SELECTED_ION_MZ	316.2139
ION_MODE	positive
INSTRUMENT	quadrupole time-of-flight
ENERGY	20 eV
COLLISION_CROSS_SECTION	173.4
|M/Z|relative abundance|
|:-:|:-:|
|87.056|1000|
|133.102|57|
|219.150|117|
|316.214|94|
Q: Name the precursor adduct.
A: [M+H]+
Q: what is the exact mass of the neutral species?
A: 315.2059
Q: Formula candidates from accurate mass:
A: C17H25N5O (+2.3 ppm), C17H33NS2 (+3.7 ppm), C12H25F4N5 (+6.4 ppm); 10 CHNOPSFCl formulas within 10 ppm
Q: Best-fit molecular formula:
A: C17H25N5O
Q: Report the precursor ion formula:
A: C17H26N5O+
Q: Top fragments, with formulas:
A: 219.150 C13H19N2O+, 133.102 C10H13+, 87.056 C3H7N2O+
Q: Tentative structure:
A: CCc1nncn1CCNC(=O)NC(C)(C)c1cccc(C)c1
